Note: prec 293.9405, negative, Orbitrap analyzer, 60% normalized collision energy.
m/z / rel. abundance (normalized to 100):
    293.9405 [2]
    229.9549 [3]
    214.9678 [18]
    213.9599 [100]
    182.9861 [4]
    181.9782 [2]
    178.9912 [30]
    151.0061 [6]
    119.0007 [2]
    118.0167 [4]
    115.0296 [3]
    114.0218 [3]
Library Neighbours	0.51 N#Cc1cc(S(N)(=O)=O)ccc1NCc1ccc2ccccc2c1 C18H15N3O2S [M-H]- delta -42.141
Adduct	[M-H]-
Neutral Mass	294.9488
Formula	C7H6ClN3O4S2
Rdbe	6
Class	Benzothiadiazines
Name	chlorothiazide
Smiles	NS(=O)(=O)c1cc2c(cc1Cl)NC=NS2(=O)=O
